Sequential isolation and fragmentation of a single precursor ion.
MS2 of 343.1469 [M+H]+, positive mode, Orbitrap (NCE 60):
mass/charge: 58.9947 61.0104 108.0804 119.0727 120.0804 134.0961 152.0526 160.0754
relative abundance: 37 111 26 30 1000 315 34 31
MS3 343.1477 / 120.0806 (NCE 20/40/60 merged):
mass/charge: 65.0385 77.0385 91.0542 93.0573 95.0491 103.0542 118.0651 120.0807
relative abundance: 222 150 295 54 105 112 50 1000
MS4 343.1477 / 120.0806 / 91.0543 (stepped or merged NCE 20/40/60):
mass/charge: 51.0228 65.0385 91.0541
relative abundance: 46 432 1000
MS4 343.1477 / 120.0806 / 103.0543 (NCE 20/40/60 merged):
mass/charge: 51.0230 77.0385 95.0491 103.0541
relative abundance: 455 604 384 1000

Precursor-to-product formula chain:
C19H23N2O2S+, minus C11H13NO2S gives C8H10N+, minus CH3N gives C7H7+
C19H23N2O2S+, minus C11H13NO2S gives C8H10N+, minus H3N gives C8H7+
{"formula": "C19H22N2O2S", "smiles": "CCc1ccccc1NC(=O)CSCC(=O)Nc1ccc(C)cc1"}
